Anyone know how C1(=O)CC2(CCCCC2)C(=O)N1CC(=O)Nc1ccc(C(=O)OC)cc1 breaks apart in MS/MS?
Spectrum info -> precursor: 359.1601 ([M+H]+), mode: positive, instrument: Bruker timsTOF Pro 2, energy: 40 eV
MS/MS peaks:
152.1079:100[C9H14NO+] 95.0859:87[C7H11+] 109.1017:70[C8H13+] 180.1024:45[C10H14NO2+] 123.0809:37[C8H11O+] 109.0652:19[C7H9O+] 67.0544:11[C5H7+] 124.1125:11[C8H14N+] 107.0856:7[C8H11+] 81.0704:5[C6H9+] 135.0809:4[C9H11O+] 134.0977:4[C9H12N+]
Collision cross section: 194.5
